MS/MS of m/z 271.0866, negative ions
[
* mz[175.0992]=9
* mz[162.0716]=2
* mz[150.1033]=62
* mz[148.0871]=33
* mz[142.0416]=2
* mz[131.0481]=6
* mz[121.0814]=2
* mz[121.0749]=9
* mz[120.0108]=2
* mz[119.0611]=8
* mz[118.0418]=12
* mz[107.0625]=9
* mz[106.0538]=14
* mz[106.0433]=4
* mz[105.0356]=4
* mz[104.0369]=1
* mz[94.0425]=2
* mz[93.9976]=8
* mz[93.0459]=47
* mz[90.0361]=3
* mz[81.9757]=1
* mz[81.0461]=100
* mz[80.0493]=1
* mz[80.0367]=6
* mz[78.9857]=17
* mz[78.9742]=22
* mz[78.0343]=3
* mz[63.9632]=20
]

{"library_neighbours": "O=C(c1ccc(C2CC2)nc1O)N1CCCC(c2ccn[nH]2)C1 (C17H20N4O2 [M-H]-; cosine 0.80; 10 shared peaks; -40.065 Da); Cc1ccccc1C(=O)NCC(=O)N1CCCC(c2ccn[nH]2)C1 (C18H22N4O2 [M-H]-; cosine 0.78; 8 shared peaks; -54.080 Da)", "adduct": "[M-H]-", "formula": "C10H16N4O3S", "fragments": "150.1033 C8H12N3-, 148.0871 C8H10N3-, 93.0459 C5H5N2-, 81.0461 C4H5N2-, 78.9742 HNO2S-", "name": "3-(1-methanesulfonylpiperidin-3-yl)-1H-pyrazole-5-carboxamide", "smiles": "CS(=O)(=O)N1CCCC(c2cc(C(N)=O)[nH]n2)C1", "instrument": "Bruker timsTOF Pro 2", "collision_energy": "60 eV", "ccs": "159.0"}
